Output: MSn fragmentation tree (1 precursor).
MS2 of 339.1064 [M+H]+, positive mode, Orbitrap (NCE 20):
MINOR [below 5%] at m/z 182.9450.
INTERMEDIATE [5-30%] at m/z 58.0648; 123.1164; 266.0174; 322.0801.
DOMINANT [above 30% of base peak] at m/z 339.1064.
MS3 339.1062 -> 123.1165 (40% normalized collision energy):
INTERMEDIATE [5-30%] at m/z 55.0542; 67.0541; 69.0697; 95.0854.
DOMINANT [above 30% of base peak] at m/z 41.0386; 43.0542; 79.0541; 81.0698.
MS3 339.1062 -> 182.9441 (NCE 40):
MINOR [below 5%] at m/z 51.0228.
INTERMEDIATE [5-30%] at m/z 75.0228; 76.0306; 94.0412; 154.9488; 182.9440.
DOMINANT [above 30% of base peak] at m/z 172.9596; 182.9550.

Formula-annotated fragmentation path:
C16H24BrN2O+ -(C7H9BrN2O)-> C9H15+
C16H24BrN2O+ -(C9H20N2)-> C7H4BrO+
1. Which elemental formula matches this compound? C16H23BrN2O
2. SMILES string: Brc1cccc(C(=O)NC2CC(C)(C)NC(C)(C)C2)c1
3. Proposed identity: 3-bromo-N-(2,2,6,6-tetramethylpiperidin-4-yl)benzamide
